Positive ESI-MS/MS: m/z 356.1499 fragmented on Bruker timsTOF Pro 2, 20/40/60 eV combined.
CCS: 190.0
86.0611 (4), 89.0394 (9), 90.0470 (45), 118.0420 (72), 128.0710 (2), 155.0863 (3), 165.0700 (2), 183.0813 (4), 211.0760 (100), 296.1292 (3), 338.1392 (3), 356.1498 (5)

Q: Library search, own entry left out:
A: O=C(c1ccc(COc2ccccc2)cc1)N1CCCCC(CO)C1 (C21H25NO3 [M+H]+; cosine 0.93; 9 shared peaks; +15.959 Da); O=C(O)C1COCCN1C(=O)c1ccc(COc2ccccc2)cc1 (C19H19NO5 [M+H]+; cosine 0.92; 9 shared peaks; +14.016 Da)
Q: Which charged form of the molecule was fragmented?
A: [M+H]+
Q: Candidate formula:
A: C20H21NO5
Q: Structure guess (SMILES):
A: O=C(O)CC1COCCN1C(=O)c1ccc(COc2ccccc2)cc1
Q: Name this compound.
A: 2-{4-[4-(phenoxymethyl)benzoyl]morpholin-3-yl}acetic acid
